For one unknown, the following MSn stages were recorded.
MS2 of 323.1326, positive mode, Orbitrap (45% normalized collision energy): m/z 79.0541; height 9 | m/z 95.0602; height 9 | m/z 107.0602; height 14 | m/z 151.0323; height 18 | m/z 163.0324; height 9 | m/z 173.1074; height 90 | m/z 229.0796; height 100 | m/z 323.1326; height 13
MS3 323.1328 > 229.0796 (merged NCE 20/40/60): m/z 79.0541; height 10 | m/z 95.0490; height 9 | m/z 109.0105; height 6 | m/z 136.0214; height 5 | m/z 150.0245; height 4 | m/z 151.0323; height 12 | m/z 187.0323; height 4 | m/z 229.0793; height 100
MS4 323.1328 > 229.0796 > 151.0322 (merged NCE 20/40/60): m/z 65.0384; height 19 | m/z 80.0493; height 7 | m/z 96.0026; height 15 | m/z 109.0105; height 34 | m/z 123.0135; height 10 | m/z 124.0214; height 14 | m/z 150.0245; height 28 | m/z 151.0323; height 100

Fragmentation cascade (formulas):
C18H19N4S+ -(C5H6N2)-> C13H13N2S+ -(C6H6)-> C7H7N2S+
1. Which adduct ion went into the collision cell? [M+H]+
2. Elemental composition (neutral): C18H18N4S
3. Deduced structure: c1ccc(N2CC3CCN(c4nc5ccccc5s4)C3C2)nc1
